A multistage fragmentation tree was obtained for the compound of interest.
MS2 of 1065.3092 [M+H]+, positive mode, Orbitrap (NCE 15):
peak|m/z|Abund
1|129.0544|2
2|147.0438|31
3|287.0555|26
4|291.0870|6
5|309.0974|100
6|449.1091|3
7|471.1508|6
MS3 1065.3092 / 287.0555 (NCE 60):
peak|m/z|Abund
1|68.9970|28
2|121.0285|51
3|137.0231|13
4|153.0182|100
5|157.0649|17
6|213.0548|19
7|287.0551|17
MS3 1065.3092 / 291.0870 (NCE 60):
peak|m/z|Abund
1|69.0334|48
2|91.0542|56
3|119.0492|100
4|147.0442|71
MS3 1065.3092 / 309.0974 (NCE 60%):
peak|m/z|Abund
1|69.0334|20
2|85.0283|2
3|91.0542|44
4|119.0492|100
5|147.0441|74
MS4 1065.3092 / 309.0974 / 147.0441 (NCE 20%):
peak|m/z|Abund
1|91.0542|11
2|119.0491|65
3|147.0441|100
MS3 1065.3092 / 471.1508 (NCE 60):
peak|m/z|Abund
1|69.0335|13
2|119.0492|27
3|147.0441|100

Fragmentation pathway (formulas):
C48H57O27+, minus C27H30O15 gives C21H27O12+
1. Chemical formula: C48H56O27
2. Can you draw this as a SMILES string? CC1OC(OC2C(Oc3c(-c4ccc(O)cc4)oc4cc(OC5OC(CO)C(O)C(OC6OC(CO)C(O)C(O)C6O)C5OC(=O)C=Cc5ccc(O)cc5)cc(O)c4c3=O)OC(CO)C(O)C2O)C(O)C(O)C1O
